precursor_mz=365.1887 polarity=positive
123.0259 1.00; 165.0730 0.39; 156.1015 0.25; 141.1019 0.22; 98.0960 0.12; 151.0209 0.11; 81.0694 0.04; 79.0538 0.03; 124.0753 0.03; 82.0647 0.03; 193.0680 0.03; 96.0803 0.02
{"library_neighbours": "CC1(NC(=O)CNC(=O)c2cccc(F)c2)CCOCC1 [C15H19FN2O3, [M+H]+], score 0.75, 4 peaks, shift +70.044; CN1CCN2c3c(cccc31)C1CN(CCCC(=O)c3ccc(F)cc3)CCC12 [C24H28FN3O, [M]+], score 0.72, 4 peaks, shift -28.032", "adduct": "[M+H]+", "candidate_formulas": "C20H21FN6 (+0.7 ppm), C19H28N2O3S (-1.8 ppm), C19H26ClFN4 (-4.3 ppm); 30 CHNOPSFCl formulas within 5 ppm", "formula": "C19H28N2O3S", "fragments": "165.0730 C10H13S+; 156.1015 C8H14NO2+; 123.0259 C7H7S+", "smiles": "COC(=O)N1CCC(CNC(=O)Cc2ccc(SC(C)C)cc2)CC1", "instrument": "Orbitrap ID-X", "collision_energy": "NCE 60"}
